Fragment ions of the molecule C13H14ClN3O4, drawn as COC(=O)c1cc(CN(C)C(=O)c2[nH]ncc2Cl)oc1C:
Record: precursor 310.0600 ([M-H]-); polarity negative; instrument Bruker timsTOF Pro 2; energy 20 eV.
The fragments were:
158.012 100
100.990 28
310.060 27
182.082 17
169.051 15
253.040 14
226.027 12
150.056 8
278.034 3
221.011 2
